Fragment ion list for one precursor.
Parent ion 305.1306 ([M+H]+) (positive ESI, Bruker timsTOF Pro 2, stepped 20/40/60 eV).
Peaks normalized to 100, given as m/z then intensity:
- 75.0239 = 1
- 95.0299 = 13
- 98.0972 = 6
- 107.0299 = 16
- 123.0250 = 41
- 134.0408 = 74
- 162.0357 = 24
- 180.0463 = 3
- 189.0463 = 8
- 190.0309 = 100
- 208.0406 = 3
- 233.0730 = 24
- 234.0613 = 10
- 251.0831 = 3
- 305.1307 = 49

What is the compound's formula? C16H17FN2O3. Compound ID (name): 4-[5-(4-fluorophenyl)-1,3-oxazole-4-carbonyl]-2,3-dimethylmorpholine. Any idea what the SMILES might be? CC1OCCN(C(=O)c2ncoc2-c2ccc(F)cc2)C1C.
